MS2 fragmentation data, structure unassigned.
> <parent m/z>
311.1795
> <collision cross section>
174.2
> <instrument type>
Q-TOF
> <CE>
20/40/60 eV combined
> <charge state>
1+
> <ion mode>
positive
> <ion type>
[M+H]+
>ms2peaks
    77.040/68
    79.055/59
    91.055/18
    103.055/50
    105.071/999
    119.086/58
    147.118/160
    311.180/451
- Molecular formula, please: C16H26N2O2S
- In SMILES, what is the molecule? CC(C)Cc1ccccc1CN1CCC(S(N)(=O)=O)CC1
